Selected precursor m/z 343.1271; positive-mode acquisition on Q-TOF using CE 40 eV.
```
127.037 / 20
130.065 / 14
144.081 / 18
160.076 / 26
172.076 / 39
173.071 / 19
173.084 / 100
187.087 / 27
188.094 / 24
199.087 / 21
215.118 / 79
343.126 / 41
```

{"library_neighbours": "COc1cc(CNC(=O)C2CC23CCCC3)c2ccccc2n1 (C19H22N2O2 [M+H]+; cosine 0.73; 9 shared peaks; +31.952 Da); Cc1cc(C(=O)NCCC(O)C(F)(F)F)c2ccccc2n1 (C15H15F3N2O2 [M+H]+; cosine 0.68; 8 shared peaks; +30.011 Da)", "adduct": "[M+H]+", "candidate_formulas": "C16H17F3N2O3 (+2.0 ppm), C15H28Cl2O2S (+3.3 ppm), C11H18ClF3N6O (+4.5 ppm), C24H19Cl (+6.7 ppm); 78 CHNOPSFCl formulas within 10 ppm", "formula": "C16H17F3N2O3", "groups": "amide; methoxy; benzene ring; pyridine; trifluoromethyl", "smiles": "COc1cc(CNC(=O)C(C)OCC(F)(F)F)c2ccccc2n1"}
